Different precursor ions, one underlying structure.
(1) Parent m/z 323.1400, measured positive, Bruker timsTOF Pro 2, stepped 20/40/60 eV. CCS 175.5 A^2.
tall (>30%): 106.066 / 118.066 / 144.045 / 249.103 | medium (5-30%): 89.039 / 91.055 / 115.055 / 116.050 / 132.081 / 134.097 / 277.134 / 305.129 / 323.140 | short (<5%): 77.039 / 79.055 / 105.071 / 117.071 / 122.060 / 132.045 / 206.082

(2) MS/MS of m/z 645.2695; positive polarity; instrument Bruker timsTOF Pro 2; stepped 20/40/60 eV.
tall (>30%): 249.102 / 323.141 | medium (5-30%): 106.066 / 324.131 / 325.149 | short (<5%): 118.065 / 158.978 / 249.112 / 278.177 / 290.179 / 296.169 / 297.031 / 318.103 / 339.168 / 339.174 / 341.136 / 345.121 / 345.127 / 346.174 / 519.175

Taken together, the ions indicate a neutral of 322.1327 from 323.1400 as [M+H]+, 322.1311 from 645.2695 as [2M+H]+.
1. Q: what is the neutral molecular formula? C19H18N2O3
2. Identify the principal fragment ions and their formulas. from the [2M+H]+ precursor, 323.141 C19H19N2O3+; 249.102 C16H13N2O+; 106.066 C7H8N+
3. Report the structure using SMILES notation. CC(Cc1ccc(NC(=O)c2cc3ccccc3[nH]2)cc1)C(=O)O
